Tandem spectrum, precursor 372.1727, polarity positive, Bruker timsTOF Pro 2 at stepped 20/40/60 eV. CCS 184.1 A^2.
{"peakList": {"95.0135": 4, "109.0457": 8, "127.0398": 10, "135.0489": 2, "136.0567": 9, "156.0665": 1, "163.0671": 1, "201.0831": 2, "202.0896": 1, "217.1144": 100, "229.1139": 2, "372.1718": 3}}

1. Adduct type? [M+H]+
2. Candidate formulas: C17H29ClF3NS (-1.9 ppm), C18H27FNO4P (-2.0 ppm), C20H22FN3O3 (+2.4 ppm), C14H23FN7O2P (+5.2 ppm), C10H26N7O6P (-7.5 ppm); 70 CHNOPSFCl formulas within 10 ppm
3. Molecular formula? C20H22FN3O3
4. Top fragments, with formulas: 217.1144 C13H14FN2+; 127.0398 C6H7O3+; 109.0457 C7H6F+
5. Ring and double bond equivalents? 11
6. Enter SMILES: c1(-n2ccnc2C2N(C(=O)C3(C(=O)OC)CC3)CC2(C)C)ccc(F)cc1
7. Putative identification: methyl 1-{2-[1-(4-fluorophenyl)-1H-imidazol-2-yl]-3,3-dimethylazetidine-1-carbonyl}cyclopropane-1-carboxylate
